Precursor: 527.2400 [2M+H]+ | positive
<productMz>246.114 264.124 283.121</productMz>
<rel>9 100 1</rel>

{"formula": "C14H17NO4", "fragments": "264.124 C14H18NO4+; 246.114 C14H16NO3+", "smiles": "COc1cc(CNC(=O)C2CC2C)ccc1C(=O)O", "instrument": "Bruker timsTOF Pro 2", "collision_energy": "20 eV", "ccs": "219.4"}
